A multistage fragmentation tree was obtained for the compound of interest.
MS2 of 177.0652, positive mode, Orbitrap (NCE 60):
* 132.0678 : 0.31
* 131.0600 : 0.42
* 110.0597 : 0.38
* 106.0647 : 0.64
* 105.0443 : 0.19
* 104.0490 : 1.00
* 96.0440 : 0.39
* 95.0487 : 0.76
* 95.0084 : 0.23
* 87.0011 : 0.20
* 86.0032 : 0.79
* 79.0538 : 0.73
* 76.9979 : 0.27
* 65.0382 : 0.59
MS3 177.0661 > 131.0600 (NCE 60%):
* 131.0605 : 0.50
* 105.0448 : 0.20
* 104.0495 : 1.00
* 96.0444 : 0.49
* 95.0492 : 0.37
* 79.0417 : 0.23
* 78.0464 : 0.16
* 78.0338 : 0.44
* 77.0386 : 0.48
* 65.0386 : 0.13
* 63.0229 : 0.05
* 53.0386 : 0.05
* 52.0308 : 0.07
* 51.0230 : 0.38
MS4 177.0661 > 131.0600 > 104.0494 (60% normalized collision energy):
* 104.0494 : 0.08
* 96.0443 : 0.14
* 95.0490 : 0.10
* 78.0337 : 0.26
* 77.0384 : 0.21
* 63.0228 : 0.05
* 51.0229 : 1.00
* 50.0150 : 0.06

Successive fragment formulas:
C9H9N2O2+ -(CH2O2)-> C8H7N2+ -(CHN)-> C7H6N+
- What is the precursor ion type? [M+H]+
- What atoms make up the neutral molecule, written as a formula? C9H8N2O2
- SMILES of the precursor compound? Cc1cccn2ncc(C(=O)O)c12
- What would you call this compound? 4-Methylpyrazolo[1,5-a]pyridine-3-carboxylic acid
